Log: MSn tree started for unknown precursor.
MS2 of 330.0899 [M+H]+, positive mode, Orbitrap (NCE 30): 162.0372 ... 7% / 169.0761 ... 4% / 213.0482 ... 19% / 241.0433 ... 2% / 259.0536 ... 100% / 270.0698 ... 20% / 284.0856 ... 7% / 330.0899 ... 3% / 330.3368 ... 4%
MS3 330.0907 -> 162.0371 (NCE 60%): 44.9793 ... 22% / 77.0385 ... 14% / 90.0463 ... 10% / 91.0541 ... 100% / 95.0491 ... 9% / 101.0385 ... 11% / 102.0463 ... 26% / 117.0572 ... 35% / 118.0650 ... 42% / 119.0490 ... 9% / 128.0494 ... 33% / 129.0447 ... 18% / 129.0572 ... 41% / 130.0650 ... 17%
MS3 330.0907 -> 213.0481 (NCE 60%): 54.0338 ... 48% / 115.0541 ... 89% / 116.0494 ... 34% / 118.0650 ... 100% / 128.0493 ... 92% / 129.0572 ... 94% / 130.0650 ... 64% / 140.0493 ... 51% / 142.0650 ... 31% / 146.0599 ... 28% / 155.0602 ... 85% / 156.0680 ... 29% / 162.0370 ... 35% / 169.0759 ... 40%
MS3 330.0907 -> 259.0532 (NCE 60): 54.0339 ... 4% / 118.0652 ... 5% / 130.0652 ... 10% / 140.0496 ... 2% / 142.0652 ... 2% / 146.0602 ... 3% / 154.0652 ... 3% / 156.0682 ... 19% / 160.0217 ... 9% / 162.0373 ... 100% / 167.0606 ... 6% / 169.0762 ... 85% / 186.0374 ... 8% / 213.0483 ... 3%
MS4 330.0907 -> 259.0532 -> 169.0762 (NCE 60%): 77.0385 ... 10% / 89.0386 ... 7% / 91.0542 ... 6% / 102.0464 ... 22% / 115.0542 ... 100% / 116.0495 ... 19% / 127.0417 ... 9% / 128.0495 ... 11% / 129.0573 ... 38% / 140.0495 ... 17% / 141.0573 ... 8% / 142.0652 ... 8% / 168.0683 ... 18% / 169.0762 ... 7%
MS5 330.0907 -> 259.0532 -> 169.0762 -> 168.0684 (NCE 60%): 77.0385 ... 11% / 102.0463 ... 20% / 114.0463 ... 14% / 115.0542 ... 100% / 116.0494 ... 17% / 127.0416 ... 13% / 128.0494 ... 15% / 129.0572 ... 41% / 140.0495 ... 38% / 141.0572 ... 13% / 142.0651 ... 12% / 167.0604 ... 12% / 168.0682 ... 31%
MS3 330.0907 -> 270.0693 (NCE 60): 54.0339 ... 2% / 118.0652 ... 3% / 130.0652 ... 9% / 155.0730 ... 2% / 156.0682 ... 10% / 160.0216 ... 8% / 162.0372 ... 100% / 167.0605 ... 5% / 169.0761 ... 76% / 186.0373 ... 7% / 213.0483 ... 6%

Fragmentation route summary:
C16H16N3O3S+ -(C4H7NO3)-> C12H9N2S+
C16H16N3O3S+ -(C2H4O2)-> C14H12N3OS+
Formula	C16H15N3O3S
Smiles	COC(=O)CNC(=O)c1csc(-c2cc3ccccc3n2C)n1
